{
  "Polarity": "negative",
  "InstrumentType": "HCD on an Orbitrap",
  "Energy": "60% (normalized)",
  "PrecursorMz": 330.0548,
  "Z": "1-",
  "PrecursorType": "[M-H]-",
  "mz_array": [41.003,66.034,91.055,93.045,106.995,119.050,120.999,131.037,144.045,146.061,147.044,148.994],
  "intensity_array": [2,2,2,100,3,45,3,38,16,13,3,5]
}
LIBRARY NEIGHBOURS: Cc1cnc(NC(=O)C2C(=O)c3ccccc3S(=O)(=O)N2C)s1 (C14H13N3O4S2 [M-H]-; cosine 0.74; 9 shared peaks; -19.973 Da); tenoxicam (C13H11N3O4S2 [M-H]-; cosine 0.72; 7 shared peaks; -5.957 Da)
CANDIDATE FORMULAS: C15H13N3O4S (-1.8 ppm), C9H16Cl2FN5O3 (+2.0 ppm), C16H14FN3S2 (+2.3 ppm), C11H16ClF2NO6 (-4.1 ppm), C10H16F3N3O2S2 (-4.6 ppm); 41 CHNOPSFCl formulas within 5 ppm
FORMULA: C15H13N3O4S
PRECURSOR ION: C15H12N3O4S-
SMILES: CN1C(C(=O)Nc2ccccn2)=C(O)c2ccccc2S1(=O)=O
NAME: piroxicam
